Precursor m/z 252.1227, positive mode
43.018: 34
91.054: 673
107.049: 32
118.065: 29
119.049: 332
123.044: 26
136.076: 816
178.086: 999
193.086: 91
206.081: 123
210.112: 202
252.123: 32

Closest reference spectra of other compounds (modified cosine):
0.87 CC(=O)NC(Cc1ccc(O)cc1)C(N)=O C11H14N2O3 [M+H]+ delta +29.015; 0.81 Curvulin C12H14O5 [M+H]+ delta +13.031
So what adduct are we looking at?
[M+H]+
neutral_monoisotopic_mass:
251.1158
Molecular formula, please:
C13H17NO4
Can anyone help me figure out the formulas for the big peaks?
210.112 C11H16NO3+; 178.086 C10H12NO2+; 136.076 C8H10NO+; 119.049 C8H7O+; 91.054 C7H7+
Diagnostic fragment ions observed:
136.076 = tyrosine immonium, 107.049 = hydroxybenzyl, 91.054 = benzyl/tropylium
Give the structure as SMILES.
O=C(OCC)C(Cc1ccc(O)cc1)NC(C)=O
Instrument:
Orbitrap ID-X
Energy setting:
NCE 15/20/60 merged
